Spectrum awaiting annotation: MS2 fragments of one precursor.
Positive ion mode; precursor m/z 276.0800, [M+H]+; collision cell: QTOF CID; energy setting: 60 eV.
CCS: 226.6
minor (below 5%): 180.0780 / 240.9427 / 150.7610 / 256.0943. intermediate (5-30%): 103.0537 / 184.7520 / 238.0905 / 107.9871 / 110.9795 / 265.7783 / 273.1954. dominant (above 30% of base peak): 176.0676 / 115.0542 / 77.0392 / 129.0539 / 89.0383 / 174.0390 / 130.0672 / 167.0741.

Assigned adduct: [M+H]+. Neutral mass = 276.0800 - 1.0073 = 275.0727 Da.
Exam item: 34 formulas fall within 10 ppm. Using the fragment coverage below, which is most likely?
C13H13N3O2S -0.5 ppm, 92%
C10H11F2N3O4 +3.5 ppm, 92%
C10H14FN3O3S -4.6 ppm, 93%
C13H13N3O2S and C10H14FN3O3S tie on the fragments. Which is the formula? C13H13N3O2S (-0.5 ppm, RDBE 9).
My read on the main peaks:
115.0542 C9H7+, loss of C4H7N3O2S
103.0537 C8H7+, loss of C5H7N3O2S
89.0383 C7H5+, loss of C6H9N3O2S
77.0392 C6H5+, loss of C7H9N3O2S; phenyl
Final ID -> O=C(O)c1cccc2c1CCCN2Cc1cnns1 | C13H13N3O2S
